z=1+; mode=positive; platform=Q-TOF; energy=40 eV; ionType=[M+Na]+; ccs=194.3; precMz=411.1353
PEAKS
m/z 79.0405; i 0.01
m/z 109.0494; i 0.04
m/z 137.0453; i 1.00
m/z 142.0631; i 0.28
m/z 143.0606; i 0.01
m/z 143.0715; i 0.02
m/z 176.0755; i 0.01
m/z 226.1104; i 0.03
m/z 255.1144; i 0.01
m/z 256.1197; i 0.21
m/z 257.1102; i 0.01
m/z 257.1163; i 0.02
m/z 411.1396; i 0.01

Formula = C20H24N2O4S
Name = 4-methyl-N-(2-methylphenyl)-N-[2-(morpholin-4-yl)-2-oxoethyl]benzene-1-sulfonamide
Smiles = Cc1ccc(S(=O)(=O)N(CC(=O)N2CCOCC2)c2ccccc2C)cc1
